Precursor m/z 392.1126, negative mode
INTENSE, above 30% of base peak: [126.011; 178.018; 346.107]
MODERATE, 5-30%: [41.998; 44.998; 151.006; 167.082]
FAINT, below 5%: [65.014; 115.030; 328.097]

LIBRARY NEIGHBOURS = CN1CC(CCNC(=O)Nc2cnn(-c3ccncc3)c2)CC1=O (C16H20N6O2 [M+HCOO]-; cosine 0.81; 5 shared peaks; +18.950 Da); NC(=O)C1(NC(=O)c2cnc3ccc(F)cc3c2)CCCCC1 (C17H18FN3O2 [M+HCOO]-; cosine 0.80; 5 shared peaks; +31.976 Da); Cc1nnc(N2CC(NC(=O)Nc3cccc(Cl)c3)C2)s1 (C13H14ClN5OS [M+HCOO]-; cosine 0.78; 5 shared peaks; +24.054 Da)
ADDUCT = [M+HCOO]-
CANDIDATE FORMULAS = C12H23ClFNO7 (-0.9 ppm), C16H18ClN5O2 (-1.5 ppm), C11H20F3N3O4S (+5.0 ppm); 41 CHNOPSFCl formulas within 5 ppm
FORMULA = C16H18ClN5O2
PRECURSOR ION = C17H19ClN5O4-
NEUTRAL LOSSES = CH2O2 (formic acid from the adduct) to 346.107
DIAGNOSTIC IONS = 41.998 = cyanate
SMILES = NC(=O)C1(NC(=O)c2cnn(-c3ccc(Cl)cc3)n2)CCCCC1
INSTRUMENT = Orbitrap ID-X, MSn scans merged into one pseudo-MS2
COLLISION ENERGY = NCE 15/20/40/60 merged
